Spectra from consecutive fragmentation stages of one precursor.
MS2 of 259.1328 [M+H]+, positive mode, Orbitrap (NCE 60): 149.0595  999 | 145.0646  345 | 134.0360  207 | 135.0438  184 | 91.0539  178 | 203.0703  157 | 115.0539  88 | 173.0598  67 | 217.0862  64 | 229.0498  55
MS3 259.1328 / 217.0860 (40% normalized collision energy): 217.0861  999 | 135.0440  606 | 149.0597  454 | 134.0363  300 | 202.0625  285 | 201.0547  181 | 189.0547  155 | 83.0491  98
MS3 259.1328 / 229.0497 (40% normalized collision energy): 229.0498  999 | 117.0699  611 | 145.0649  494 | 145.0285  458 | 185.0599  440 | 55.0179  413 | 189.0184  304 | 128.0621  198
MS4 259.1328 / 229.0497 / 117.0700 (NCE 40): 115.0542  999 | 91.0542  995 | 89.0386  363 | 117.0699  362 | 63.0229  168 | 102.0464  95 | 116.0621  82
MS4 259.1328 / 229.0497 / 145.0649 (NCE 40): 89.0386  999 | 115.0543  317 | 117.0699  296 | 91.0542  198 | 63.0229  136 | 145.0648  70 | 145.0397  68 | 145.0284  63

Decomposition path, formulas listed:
C16H19O3+, minus C3H6 gives C13H13O3+
Formula: C16H18O3
Smiles: C=CC(C)(C)c1c(OC)oc2cccc(C)c2c1=O
